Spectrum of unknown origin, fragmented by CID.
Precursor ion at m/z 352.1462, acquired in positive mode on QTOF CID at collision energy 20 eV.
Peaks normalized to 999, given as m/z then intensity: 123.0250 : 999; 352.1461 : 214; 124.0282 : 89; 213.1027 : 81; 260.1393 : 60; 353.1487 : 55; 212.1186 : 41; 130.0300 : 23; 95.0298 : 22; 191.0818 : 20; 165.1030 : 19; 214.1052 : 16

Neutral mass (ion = [M+H]+): 352.1462 - 1.0073 = 351.1389 Da.
We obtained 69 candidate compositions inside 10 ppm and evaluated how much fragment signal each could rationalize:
C12H20ClF2N7O +0.9 ppm, 96%
C11H20F2N7O2P +1.4 ppm, 96%
C17H19F2N3O3 -1.5 ppm, 96%
C20H18FN3O2 +1.8 ppm, 96%
C10H16F3N9O2 +2.9 ppm, 96%
Equal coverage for C20H18FN3O2 and C17H19F2N3O3 in the MS/MS; the formula we report is C20H18FN3O2 (+1.8 ppm, RDBE 13).
Assigned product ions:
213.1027 C13H13N2O+, loss of C7H6FNO
212.1186 C13H14N3+, loss of C7H5FO2
123.0250 C7H4FO+, loss of C13H15N3O
For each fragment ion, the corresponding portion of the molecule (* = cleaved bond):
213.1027 *C1CCN(C(=O)c2cccc(C#N)c2)CC1
123.0250 *C(=O)c1ccc(F)cc1
Solution: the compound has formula C20H18FN3O2 and SMILES N#Cc1cccc(C(=O)N2CCC(NC(=O)c3ccc(F)cc3)CC2)c1.
